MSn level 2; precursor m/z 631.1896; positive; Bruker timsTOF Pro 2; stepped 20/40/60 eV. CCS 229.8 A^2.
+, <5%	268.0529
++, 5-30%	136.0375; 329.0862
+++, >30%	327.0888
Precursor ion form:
[2M+Na]+
Calculated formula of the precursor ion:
C28H32N8NaO4S2+
Fragment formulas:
327.0888 C14H16N4NaO2S+, 136.0375 C5H7NNaO2+
Candidate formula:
C14H16N4O2S
Double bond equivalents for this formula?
9
Groups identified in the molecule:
amide; benzene ring
Suggested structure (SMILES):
s1c(Cc2ccccc2)nnc1NC(=O)CCNC(C)=O
